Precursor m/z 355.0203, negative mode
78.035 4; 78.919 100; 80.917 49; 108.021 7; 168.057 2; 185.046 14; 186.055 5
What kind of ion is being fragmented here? [M-H]-
What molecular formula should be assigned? C16H13BrN4O
Which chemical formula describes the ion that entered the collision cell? C16H12BrN4O-
If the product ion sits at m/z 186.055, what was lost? C7H6Br
Which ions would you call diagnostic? 78.919 = bromide
SMILES: O=C(Nc1ccnn1Cc1ccccc1Br)c1cccnc1
MS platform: Bruker timsTOF Pro 2
Which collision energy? 40 eV
CCS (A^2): 173.5
